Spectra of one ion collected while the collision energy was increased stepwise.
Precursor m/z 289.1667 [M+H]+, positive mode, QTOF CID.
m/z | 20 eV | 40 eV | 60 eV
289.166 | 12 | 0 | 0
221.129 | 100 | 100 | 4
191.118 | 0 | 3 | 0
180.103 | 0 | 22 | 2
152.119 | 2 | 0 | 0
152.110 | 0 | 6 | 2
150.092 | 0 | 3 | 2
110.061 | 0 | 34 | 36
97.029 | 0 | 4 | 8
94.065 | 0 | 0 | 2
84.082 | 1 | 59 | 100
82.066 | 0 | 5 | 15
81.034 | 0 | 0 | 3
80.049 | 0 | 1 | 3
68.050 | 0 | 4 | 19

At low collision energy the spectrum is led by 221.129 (C12H17N2O2+); at high energy, 84.082 (C5H10N+) takes over.
Fragments: 221.129 C12H17N2O2+; 180.103 C10H14NO2+; 110.061 C6H8NO+; 84.082 C5H10N+; 82.066 C5H8N+; 68.050 C4H6N+
Formula: C15H20N4O2
Smiles: Cc1noc(C)c1CC(=O)N1CCCC1Cn1cccn1
